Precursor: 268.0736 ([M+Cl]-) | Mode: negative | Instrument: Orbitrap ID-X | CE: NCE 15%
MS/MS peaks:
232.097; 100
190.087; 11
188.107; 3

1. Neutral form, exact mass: 233.1052
2. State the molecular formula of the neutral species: C13H15NO3
3. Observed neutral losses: ClH (hydrogen chloride) to 232.097
4. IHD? 7
5. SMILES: CC(=O)N1CCc2ccccc2C1CC(=O)O
